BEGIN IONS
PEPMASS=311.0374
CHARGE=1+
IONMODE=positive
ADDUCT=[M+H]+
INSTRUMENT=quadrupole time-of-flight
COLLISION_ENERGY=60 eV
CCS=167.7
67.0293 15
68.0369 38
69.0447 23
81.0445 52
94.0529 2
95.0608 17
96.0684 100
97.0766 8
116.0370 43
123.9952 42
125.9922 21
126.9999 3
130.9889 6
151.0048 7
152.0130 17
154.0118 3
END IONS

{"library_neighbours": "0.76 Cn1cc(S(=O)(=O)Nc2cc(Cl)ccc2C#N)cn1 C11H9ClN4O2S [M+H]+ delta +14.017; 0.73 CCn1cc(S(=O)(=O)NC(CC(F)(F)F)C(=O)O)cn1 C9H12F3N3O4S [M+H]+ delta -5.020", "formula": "C12H11ClN4O2S", "smiles": "CCn1cc(S(=O)(=O)Nc2cc(Cl)ccc2C#N)cn1"}
